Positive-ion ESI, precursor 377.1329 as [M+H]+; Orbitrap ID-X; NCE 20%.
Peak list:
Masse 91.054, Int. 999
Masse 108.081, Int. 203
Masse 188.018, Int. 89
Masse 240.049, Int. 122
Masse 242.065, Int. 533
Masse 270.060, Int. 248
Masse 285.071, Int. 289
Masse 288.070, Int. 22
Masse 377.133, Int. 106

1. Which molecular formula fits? C19H21FN2O3S
2. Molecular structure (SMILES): O=C(NCc1ccccc1)C1CCN(S(=O)(=O)c2ccccc2F)CC1
